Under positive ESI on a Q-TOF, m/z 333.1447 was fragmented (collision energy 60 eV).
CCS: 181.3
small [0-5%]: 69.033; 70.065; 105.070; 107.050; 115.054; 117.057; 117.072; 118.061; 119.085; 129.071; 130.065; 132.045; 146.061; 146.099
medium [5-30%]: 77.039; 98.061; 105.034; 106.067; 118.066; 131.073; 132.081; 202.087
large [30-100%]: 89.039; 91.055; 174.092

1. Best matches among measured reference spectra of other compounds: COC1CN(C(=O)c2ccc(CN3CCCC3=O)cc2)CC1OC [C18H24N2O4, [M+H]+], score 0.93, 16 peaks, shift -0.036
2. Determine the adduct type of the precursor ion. [M+H]+
3. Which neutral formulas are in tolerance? C17H20N2O5 (+0.6 ppm), C10H26ClN4O4P (-1.8 ppm), C11H22F2N2O7 (-6.3 ppm), C15H19F3N2O3 (+8.0 ppm); 62 CHNOPSFCl formulas within 10 ppm
4. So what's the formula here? C17H20N2O5
5. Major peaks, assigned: 202.087 C12H12NO2+, 174.092 C11H12NO+, 98.061 C5H8NO+, 91.055 C7H7+, 89.039 C7H5+
6. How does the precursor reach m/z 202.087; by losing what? C5H9NO3
7. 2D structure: O=C(O)C1COCCN1C(=O)c1ccc(CN2CCCC2=O)cc1
